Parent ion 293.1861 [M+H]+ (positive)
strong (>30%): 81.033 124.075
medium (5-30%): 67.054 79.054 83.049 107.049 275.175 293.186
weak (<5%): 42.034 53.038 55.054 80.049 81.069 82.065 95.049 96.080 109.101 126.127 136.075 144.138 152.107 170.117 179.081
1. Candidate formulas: C16H24N2O3 (+0.4 ppm), C14H26F2N2S (+1.2 ppm), C9H24N8OS (-1.9 ppm); 6 CHNOPSFCl formulas within 5 ppm
2. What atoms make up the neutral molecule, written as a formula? C16H24N2O3
3. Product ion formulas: 275.175 C16H23N2O2+; 124.075 C7H10NO+; 107.049 C7H7O+; 83.049 C5H7O+; 81.033 C5H5O+; 79.054 C6H7+; 67.054 C5H7+; 53.038 C4H5+
4. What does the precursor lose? H2O (water) to 275.175
5. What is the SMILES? O=C(NCCC1CCCCC1O)NC1CC1c1ccco1
6. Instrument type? Orbitrap ID-X
7. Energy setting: NCE 15/20/60 merged
